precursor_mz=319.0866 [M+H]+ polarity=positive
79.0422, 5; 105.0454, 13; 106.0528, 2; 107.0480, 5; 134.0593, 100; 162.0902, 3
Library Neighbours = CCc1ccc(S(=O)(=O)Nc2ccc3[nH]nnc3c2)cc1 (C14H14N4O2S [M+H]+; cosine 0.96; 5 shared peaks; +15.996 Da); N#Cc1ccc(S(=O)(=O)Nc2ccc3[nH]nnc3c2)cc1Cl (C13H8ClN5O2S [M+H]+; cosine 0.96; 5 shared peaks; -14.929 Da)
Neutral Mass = 318.0787
Candidate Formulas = C14H14N4O3S (+2.1 ppm), C11H21ClF2N2S2 (-3.0 ppm), C19H11FN2O2 (-3.6 ppm), C11H20F2O4S2 (+7.0 ppm); 76 CHNOPSFCl formulas within 10 ppm
Formula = C14H14N4O3S
Fragments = 107.0480 C7H7O+
Groups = aniline nitrogen, sulfonamide, benzene ring
Smiles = CCOc1cccc(S(=O)(=O)Nc2ccc3[nH]nnc3c2)c1
Instrument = Bruker timsTOF Pro 2
Collision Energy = 40 eV
Ccs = 181.1
